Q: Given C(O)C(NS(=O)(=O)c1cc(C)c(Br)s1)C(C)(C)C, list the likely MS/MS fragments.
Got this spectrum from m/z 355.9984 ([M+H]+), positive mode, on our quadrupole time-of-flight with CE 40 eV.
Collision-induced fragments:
238.8836 100 C5H4BrO2S2+
190.9164 47
174.9216 86 C5H4BrS+
162.9222 57 C4H4BrS+
130.9498 30
96.0034 66 C5H4S+
83.0858 8 C6H11+
